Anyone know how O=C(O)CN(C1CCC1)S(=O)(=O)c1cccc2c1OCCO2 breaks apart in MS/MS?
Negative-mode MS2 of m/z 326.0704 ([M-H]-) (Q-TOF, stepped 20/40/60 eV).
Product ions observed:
79.019 33 C5H3O-
91.019 85 C6H3O-
92.027 98 C6H4O-
107.014 28 C6H3O2-
109.030 44 C6H5O2-
135.045 999 C8H7O2-
199.007 799 C8H7O4S-
240.034 36 C10H10NO4S-
268.065 76 C12H14NO4S-
326.072 441 C14H16NO6S-
